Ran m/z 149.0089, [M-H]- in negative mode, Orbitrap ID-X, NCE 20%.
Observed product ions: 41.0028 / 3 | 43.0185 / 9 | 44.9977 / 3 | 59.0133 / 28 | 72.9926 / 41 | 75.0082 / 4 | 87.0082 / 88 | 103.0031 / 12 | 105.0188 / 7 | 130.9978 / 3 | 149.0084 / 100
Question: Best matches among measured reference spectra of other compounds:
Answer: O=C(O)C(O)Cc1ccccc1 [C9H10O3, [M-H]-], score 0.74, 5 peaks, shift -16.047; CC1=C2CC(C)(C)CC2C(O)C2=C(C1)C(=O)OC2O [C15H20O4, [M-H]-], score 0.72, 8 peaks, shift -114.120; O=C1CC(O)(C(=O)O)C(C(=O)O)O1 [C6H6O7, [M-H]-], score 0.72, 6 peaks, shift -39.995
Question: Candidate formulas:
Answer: C4H6O6 (-1.7 ppm)
Question: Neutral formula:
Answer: C4H6O6
Question: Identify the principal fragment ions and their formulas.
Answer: 87.0082 C3H3O3-; 72.9926 C2HO3-; 59.0133 C2H3O2-
Question: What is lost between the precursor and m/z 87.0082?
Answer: CH2O3
Question: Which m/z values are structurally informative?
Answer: 59.0133 = acetate or sugar cross-ring ion
Question: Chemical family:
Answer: Organooxygen compounds / Carbohydrates and carbohydrate conjugates
Question: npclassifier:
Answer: Fatty acids; Fatty Acids and Conjugates
Question: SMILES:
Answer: O=C(O)C(O)C(O)C(=O)O
Question: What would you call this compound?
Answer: Tartaric acid
